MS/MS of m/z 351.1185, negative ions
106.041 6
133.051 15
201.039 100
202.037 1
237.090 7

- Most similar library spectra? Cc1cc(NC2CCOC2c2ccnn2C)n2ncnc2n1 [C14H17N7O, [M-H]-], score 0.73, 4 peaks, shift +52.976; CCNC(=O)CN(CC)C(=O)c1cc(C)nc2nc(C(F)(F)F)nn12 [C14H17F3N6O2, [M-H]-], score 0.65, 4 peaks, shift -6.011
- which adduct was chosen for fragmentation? [M-H]-
- Formulas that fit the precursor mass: C15H15F3N6O (-0.5 ppm), C25H17FO (-1.6 ppm), C15H23F2O5P (+1.9 ppm), C10H21F4N4O3P (-8.4 ppm); 86 CHNOPSFCl formulas within 10 ppm
- MolecularFormula: C15H15F3N6O
- What's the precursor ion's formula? C15H14F3N6O-
- Can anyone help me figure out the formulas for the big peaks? 201.039 C7H4F3N4-, 133.051 C6H5N4-
- From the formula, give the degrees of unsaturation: 10
- Compound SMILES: C(F)(F)(F)c1nc2nc(C)cc(N(CCO)Cc3cccnc3)n2n1
- MS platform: Bruker timsTOF Pro 2
- Which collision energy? 40 eV
- Collision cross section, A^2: 186.6
